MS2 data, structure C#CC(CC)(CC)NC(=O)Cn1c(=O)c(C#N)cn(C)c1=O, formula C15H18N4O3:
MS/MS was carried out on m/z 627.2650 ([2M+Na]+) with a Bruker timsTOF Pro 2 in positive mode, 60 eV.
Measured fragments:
strong (>30%): 164.0468 325.1277 [C15H18N4NaO3+]
medium (5-30%): 192.0406 [C8H6N3O3+]
weak (<5%): 93.0703 [C7H9+] 156.0669 181.0984 206.0599
Collision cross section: 240.7
